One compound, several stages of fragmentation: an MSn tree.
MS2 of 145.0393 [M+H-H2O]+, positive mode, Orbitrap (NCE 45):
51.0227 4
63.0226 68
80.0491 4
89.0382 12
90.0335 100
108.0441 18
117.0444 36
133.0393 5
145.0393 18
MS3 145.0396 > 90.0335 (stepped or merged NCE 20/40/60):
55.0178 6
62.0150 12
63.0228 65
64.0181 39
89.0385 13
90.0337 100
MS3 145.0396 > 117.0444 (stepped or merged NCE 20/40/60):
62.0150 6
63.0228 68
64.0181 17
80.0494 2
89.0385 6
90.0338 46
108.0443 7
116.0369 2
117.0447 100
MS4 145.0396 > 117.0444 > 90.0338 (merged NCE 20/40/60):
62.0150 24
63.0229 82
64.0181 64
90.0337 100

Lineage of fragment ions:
C8H5N2O+ -(C2HNO)-> C6H4N+
C8H5N2O+ -(CO)-> C7H5N2+ -(CHN)-> C6H4N+
{"formula": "C8H6N2O2", "smiles": "OC(=O)c1ccc2cccnn12"}
